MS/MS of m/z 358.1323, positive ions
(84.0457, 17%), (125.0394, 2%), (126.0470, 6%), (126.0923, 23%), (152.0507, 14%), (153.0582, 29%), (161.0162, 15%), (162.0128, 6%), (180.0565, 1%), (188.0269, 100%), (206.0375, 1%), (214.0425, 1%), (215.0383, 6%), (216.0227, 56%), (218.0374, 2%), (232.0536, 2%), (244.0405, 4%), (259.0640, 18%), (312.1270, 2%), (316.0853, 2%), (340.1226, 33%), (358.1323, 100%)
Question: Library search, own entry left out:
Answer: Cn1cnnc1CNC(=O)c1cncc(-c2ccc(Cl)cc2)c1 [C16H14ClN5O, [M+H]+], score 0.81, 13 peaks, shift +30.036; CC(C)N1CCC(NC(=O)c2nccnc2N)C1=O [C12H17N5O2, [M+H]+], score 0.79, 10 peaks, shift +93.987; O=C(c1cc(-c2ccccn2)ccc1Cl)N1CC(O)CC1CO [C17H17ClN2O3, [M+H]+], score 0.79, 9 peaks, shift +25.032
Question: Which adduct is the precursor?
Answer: [M+H]+
Question: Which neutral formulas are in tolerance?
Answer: C10H22ClFN7O2P (+1.4 ppm), C19H20ClN3O2 (+1.7 ppm), C18H20N3O3P (+2.2 ppm), C17H25ClNO3P (-2.9 ppm), C15H16ClN9 (+9.3 ppm); 73 CHNOPSFCl formulas within 10 ppm
Question: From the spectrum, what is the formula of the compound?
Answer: C19H20ClN3O2
Question: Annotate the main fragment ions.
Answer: 340.1226 C19H19ClN3O+; 259.0640 C14H12ClN2O+; 216.0227 C12H7ClNO+; 188.0269 C11H7ClN+; 153.0582 C11H7N+; 152.0507 C11H6N+; 126.0923 C7H12NO+; 84.0457 C4H6NO+
Question: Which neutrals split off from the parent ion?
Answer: H2O (water) to 340.1226
Question: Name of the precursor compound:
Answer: 5-(4-chlorophenyl)-N-[2-oxo-1-(propan-2-yl)pyrrolidin-3-yl]pyridine-3-carboxamide
Question: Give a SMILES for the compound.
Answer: CC(C)N1CCC(NC(=O)c2cncc(-c3ccc(Cl)cc3)c2)C1=O
Question: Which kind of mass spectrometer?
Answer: Bruker timsTOF Pro 2
Question: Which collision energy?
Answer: 20/40/60 eV combined
Question: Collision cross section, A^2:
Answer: 198.2
